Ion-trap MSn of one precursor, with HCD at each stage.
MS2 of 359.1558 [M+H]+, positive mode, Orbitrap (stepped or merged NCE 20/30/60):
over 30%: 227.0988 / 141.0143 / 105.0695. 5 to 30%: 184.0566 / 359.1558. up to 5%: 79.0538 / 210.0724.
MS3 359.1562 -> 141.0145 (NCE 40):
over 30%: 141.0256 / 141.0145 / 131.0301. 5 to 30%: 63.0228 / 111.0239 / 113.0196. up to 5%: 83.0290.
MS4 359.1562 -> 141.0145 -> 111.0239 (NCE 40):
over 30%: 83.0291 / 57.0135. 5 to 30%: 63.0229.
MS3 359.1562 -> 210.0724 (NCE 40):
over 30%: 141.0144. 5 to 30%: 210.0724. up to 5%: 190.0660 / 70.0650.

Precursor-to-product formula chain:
C20H21F2N2O2+ -(C13H18N2O)-> C7H3F2O+
C20H21F2N2O2+ -(C9H11NO)-> C11H10F2NO+
FORMULA: C20H20F2N2O2
SMILES: Cc1ccc(CC(=O)N2CCN(C(=O)c3ccc(F)cc3F)CC2)cc1
